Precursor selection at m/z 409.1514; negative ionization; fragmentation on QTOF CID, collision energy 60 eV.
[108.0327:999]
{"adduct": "[M+HCOO]-", "neutral_mass": "364.1535", "formula": "C20H20N4O3", "fragments": "108.0327 C5H4N2O-", "smiles": "COc1ccc(NC(=O)NCc2cccnc2OCc2ccccc2)cn1", "name": "1-{[2-(benzyloxy)pyridin-3-yl]methyl}-3-(6-methoxypyridin-3-yl)urea"}
